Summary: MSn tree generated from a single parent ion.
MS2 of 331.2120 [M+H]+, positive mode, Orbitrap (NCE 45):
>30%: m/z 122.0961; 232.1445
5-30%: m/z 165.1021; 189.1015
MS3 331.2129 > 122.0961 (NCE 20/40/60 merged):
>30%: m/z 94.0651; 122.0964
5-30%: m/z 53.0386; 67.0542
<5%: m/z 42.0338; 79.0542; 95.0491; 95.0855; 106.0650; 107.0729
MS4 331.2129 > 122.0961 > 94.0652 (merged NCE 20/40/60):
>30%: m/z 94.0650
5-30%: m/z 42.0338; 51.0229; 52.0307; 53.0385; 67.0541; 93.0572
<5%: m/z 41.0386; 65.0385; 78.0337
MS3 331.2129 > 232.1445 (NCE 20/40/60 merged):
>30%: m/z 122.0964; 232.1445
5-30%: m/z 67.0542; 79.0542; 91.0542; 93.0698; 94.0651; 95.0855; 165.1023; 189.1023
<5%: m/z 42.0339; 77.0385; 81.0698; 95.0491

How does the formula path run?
C18H27N4O2+ -(C10H15N3O2)-> C8H12N+ -(C2H4)-> C6H8N+
C18H27N4O2+ -(C5H9NO)-> C13H18N3O+
Q: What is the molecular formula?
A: C18H26N4O2
Q: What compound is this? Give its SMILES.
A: O=C(CN1CC2CCCC2(c2nnc(C3CC3)o2)C1)NCC1CC1
